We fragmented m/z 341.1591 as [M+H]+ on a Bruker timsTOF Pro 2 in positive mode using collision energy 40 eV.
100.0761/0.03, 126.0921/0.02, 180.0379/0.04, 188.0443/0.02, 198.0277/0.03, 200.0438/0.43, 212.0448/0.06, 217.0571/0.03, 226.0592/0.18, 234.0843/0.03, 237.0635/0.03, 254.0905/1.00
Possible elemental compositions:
C16H19F3N4O (+2.1 ppm), C10H24N6O5S (-3.1 ppm), C15H24ClF3N2O (-3.2 ppm), C15H23F3O5 (+6.1 ppm), C15H27ClF2N2S (-9.8 ppm); 50 CHNOPSFCl formulas within 10 ppm
Molecular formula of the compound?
C16H19F3N4O
Assign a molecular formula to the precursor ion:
C16H20F3N4O+
Can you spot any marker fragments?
100.0761 = methylene-morpholinium
Compound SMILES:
c1cc(C#N)c(N2CCCC2CN2CCOCC2)nc1C(F)(F)F
